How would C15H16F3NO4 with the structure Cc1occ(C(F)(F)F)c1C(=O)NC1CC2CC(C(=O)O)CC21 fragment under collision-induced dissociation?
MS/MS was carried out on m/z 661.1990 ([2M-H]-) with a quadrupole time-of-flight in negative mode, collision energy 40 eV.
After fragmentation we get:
# ABUNDANT (> 30 %)
330.096 [C15H15F3NO4-]
# LESS ABUNDANT (5–30 %)
270.077 [C15H12NO4-],290.083 [C15H13FNO4-],180.066 [C9H10NO3-]
# LOW ABUNDANCE (≤ 5 %)
149.022 [C6H4F3O-],242.082 [C14H12NO3-]
Collision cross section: 239.0
